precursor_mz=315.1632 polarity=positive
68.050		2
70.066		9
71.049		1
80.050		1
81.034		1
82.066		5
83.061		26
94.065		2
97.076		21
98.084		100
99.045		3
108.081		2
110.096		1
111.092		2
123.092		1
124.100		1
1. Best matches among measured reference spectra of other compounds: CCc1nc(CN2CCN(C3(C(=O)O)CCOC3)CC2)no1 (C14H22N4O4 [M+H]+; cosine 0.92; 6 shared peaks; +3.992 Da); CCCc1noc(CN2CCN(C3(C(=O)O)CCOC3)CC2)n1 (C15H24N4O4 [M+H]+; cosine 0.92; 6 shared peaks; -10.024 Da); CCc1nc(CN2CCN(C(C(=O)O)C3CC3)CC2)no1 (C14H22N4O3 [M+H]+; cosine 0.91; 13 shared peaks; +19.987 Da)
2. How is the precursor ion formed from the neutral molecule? [M+H]+
3. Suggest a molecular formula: C14H20F2N4O2
4. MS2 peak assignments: 99.045 C5H7O2+, 98.084 C5H10N2+, 97.076 C5H9N2+, 83.061 C4H7N2+, 82.066 C5H8N+, 70.066 C4H8N+
5. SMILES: O=C(O)C(C1CC1)N1CCN(Cc2nccn2C(F)F)CC1
6. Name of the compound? 2-cyclopropyl-2-(4-{[1-(difluoromethyl)-1H-imidazol-2-yl]methyl}piperazin-1-yl)acetic acid
7. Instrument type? Bruker timsTOF Pro 2
8. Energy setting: 60 eV
9. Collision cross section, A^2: 168.3
